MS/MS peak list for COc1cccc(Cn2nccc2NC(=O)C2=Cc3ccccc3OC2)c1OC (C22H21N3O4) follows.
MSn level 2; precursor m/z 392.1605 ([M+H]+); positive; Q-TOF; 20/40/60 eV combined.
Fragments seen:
[91.055, 16]; [121.065, 3]; [123.081, 2]; [135.044, 22]; [136.052, 100]; [151.076, 65]; [159.045, 3]; [240.078, 3]; [392.161, 5]
CCS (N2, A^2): 200.4
